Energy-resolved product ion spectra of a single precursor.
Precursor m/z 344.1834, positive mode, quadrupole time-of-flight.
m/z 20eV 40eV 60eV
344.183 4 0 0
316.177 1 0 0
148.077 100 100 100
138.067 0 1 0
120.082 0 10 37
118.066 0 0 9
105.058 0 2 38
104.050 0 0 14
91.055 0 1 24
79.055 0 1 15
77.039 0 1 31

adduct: [M+H]+
formula: C16H21N7O2
smiles: CN(C)c1ccc(C(=O)N2CCN(C(=O)Cn3cnnn3)CC2)cc1
